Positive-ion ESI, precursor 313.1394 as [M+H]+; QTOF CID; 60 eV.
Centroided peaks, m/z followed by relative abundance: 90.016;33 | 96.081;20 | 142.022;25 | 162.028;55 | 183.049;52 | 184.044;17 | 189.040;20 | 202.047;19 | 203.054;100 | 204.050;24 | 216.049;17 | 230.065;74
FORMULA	C13H15F3N6
SMILES	FC(F)(F)c1cc(N2CCN3CCCC3C2)n2ncnc2n1
